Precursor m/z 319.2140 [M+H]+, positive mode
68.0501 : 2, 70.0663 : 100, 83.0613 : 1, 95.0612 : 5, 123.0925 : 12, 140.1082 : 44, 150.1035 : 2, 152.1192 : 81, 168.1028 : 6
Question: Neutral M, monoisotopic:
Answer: 318.2056
Question: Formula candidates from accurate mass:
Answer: C17H26N4O2 (+3.6 ppm), C17H34OS2 (+5.1 ppm), C14H30N4O2S (-7.0 ppm); 14 CHNOPSFCl formulas within 10 ppm
Question: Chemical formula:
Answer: C17H26N4O2
Question: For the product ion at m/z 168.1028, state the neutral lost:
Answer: C8H13N3
Question: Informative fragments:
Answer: 70.0663 = pyrrolinium (proline/pyrrolidine immonium)
Question: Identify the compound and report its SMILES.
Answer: CCCC(=O)N1CCCC1C(=O)N1CCCC(c2ncc[nH]2)C1
Question: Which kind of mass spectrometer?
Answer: Bruker timsTOF Pro 2
Question: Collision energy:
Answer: 40 eV
Question: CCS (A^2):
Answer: 174.7
